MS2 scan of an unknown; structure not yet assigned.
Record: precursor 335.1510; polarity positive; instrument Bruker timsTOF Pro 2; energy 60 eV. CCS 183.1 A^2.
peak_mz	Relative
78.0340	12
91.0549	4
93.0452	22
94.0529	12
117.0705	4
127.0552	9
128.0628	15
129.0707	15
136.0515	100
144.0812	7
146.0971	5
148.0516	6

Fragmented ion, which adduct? [M+H]+
Q: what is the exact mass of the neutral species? 334.1430
PRECURSOR_FORMULA: C19H19N4O2+
Fragment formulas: 136.0515 C6H6N3O+, 129.0707 C10H9+, 128.0628 C10H8+, 127.0552 C10H7+, 78.0340 C5H4N+
What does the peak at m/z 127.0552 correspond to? C10H7+
Anyone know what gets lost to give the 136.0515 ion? C13H13NO
Which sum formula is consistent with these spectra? C19H18N4O2
Anyone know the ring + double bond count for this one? 13
What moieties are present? amide, benzene ring, pyridine
What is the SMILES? O=C(CCn1nc2ccccn2c1=O)N1CC=C(c2ccccc2)C1
